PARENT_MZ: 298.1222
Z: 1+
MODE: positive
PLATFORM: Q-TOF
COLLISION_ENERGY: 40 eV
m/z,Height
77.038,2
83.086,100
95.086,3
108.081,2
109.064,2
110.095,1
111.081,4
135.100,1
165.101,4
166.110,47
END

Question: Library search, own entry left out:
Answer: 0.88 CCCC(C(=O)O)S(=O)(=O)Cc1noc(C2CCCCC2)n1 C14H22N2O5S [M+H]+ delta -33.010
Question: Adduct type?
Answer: [M+H]+
Question: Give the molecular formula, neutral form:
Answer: C13H19N3O3S
Question: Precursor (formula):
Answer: C13H20N3O3S+
Question: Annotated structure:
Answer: N#CCCCS(=O)(=O)Cc1noc(C2CCCCC2)n1
